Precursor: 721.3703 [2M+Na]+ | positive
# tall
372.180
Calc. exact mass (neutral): 349.1903. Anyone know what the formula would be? C20H23N5O. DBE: 12. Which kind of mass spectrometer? Bruker timsTOF Pro 2. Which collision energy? 20/40/60 eV combined. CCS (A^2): 259.9.
